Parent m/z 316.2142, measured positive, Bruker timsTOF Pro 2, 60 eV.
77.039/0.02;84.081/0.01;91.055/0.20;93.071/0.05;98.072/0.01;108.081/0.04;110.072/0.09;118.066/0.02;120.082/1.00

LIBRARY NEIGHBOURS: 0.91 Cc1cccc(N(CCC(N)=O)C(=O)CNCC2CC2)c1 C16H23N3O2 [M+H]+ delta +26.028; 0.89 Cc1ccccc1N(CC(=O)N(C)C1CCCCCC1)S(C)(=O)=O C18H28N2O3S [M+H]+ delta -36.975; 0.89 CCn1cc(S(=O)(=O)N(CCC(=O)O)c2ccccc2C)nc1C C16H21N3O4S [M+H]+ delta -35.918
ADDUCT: [M+H]+
NEUTRAL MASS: 315.2059
FORMULA: C17H25N5O
FRAGMENTS: 120.082 C8H10N+; 110.072 C5H8N3+; 108.081 C7H10N+; 93.071 C7H9+; 91.055 C7H7+
SMILES: Cc1nnc(CN(CCC)CC(=O)Nc2ccccc2C)n1C
